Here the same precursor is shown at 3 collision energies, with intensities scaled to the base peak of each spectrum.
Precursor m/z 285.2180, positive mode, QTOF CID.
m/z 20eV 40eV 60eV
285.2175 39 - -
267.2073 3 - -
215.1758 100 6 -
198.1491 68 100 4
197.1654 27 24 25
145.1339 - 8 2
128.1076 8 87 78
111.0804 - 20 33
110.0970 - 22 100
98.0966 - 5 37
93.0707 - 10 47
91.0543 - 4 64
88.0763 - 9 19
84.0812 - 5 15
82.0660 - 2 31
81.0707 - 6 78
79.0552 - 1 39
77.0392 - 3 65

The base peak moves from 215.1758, C11H23N2O2+, at the lowest energy to 110.0970, C7H12N+, at the highest.
Adduct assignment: [M+H]+. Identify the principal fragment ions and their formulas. 215.1758 C11H23N2O2+, 198.1491 C11H20NO2+, 197.1654 C11H21N2O+, 128.1076 C7H14NO+, 111.0804 C7H11O+, 110.0970 C7H12N+, 98.0966 C6H12N+, 93.0707 C7H9+. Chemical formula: C15H28N2O3. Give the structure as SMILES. CCCC(=O)NCC1(CNC(=O)CCC)CCOCC1.
